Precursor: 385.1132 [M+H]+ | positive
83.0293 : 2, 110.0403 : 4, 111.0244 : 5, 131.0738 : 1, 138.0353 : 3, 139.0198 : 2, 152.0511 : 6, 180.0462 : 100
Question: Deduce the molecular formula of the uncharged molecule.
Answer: C19H17FN4O2S
Question: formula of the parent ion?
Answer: C19H18FN4O2S+
Question: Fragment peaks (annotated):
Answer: 180.0462 C9H7FNO2+; 152.0511 C8H7FNO+; 138.0353 C7H5FNO+; 110.0403 C6H5FN+
Question: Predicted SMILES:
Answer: n1nc(-c2ccc(C)cc2C)sc1NC(=O)c1cc(NC(C)=O)ccc1F
Question: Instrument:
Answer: Bruker timsTOF Pro 2
Question: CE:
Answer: 40 eV
Question: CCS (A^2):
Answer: 196.0
